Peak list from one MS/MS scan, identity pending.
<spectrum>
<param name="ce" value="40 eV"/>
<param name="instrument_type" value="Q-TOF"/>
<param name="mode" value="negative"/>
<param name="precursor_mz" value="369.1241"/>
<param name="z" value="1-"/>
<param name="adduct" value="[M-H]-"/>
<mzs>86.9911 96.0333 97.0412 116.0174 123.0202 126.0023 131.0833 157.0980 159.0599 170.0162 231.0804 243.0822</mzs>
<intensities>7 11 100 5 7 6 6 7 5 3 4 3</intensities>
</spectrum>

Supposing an [M-H]- ion, M works out to 369.1241 + 1.0073 = 370.1314 Da.
108 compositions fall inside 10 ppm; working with C15H22N4O5S (+0.8 ppm; RDBE 7).
Fragment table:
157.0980 C7H13N2O2-, loss of C8H8N2O3S
131.0833 C5H11N2O2-, loss of C10H10N2O3S
126.0023 C5H4NOS-, loss of C10H17N3O4
123.0202 C5H3N2O2-, loss of C10H18N2O3S
97.0412 C4H5N2O-, loss of C11H16N2O4S
96.0333 C4H4N2O-, loss of C11H17N2O4S
86.9911 C3H3OS-, loss of C12H18N4O4
Which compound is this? 2-({2-[4-(2-methoxyacetyl)piperazin-1-yl]-2-oxoethyl}sulfanyl)-N-(5-methyl-1,2-oxazol-3-yl)acetamide, C15H22N4O5S, SMILES O(C)CC(=O)N1CCN(C(=O)CSCC(=O)Nc2cc(C)on2)CC1.
